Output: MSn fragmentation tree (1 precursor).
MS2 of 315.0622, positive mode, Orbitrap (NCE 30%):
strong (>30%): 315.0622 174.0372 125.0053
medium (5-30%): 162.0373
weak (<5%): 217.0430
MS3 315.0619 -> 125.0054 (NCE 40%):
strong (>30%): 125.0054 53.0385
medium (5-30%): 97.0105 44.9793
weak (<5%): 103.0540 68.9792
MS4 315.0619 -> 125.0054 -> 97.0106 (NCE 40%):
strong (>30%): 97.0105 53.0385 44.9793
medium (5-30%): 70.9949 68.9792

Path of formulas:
C16H15N2OS2+ -(C10H10N2S)-> C6H5OS+ -(CO)-> C5H5S+
adduct: [M+H]+
formula: C16H14N2OS2
smiles: Cc1ccc(C(=O)NCc2cccnc2-c2ccsc2)s1
